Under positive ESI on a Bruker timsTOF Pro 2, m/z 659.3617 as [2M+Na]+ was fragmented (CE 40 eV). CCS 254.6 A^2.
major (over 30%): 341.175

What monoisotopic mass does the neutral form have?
318.1856
Candidate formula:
C17H23FN4O
Precursor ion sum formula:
C34H46F2N8NaO2+
